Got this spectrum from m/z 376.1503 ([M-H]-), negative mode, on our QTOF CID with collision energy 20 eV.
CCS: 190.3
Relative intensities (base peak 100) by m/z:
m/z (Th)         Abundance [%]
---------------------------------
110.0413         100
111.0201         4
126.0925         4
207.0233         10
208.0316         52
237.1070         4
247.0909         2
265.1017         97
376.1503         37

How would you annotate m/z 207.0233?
C9H7N2O2S-
What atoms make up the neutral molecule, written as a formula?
C19H24FN3O2S
Molecular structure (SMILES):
CC(C)(C)N(CC(=O)NCc1cccs1)CC(=O)Nc1ccc(F)cc1
